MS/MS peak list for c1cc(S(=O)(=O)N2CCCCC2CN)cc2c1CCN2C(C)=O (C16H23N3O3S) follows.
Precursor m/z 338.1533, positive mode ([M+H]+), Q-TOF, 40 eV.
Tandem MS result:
strong (>30%): 118.0655 [C8H8N+] 160.0763 [C10H10NO+]
medium (5-30%): 98.0970 [C6H12N+] 224.0384 [C10H10NO3S+]
weak (<5%): 84.0810 [C5H10N+] 96.0809 [C6H10N+] 253.0650 [C11H13N2O3S+] 321.1273 [C16H21N2O3S+]
